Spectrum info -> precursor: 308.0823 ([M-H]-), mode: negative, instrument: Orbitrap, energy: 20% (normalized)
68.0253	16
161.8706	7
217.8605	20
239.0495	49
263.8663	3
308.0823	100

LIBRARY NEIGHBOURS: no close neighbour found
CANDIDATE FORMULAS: C12H15N5O3S (+0.1 ppm), C11H17ClFN3O4 (+1.3 ppm), C12H12F5N3O (-1.5 ppm), C9H16FN5O4S (-3.6 ppm); 23 CHNOPSFCl formulas within 5 ppm
FORMULA: C12H15N5O3S
PRECURSOR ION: C12H14N5O3S-
SMILES: c1(S(=O)(=O)NCCn2cncn2)ccc(NC(C)=O)cc1
